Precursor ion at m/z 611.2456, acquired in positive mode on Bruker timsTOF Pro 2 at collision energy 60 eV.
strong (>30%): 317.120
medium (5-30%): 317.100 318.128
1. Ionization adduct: [2M+Na]+
2. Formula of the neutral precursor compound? C14H16F2N4O
